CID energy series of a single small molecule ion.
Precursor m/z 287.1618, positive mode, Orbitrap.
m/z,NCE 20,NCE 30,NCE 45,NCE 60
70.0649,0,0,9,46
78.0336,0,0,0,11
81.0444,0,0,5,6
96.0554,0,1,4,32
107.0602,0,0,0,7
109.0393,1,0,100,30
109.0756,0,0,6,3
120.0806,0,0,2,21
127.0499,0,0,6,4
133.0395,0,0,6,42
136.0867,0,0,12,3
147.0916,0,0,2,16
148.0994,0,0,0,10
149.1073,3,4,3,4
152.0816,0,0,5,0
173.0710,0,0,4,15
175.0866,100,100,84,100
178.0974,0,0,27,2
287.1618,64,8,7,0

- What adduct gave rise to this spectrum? [M+H]+
- What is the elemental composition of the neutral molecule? C14H18N6O
- Please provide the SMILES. Cn1ncc(CNC(=O)c2ccc(N3CCCC3)nc2)n1
